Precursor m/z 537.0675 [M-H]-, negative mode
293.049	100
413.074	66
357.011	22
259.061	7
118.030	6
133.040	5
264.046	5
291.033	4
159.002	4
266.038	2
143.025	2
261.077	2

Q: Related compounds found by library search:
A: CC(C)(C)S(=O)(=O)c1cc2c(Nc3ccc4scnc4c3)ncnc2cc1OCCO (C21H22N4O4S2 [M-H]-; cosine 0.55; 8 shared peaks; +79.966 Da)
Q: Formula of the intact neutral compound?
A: C21H23N4O7PS2
Q: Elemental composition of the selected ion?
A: C21H22N4O7PS2-
Q: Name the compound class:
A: Diazanaphthalenes / Benzodiazines
Q: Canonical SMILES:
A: CC(C)(C)S(=O)(=O)c1cc2c(Nc3ccc4scnc4c3)ncnc2cc1OCCOP(=O)(O)O
Q: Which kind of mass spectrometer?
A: Orbitrap ID-X, MSn scans merged into one pseudo-MS2
Q: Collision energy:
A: NCE 20/30/40/60 merged
